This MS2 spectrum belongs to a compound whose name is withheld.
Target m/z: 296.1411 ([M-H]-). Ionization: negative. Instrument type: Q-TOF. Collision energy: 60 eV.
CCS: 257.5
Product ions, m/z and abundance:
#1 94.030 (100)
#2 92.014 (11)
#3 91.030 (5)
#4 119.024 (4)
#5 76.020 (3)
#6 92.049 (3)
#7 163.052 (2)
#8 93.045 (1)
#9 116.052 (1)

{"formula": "C17H19N3O2", "name": "2-hydroxy-N-(1-phenylpiperidin-4-yl)pyridine-3-carboxamide", "smiles": "O=C(NC1CCN(c2ccccc2)CC1)c1cccnc1O"}
